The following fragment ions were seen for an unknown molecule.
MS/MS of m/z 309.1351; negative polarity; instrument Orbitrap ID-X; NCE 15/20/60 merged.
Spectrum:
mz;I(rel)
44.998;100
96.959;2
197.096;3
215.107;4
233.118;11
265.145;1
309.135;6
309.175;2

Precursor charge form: [M+HCOO]-. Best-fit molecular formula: C15H20O4. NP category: Terpenoids / Sesquiterpenoids. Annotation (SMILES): CC1=C2C(=CC(C)(CO)C2O)C(=O)C(C)(O)C12CC2. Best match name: (3S,6S,7R)-illudin S.
